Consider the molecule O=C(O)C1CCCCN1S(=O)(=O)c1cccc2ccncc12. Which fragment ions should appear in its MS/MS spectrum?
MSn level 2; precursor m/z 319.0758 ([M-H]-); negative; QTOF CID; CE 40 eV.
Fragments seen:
128.050,100[C9H6N-] 144.045,9 192.012,13[C9H6NO2S-]
Ion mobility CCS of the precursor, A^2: 264.8
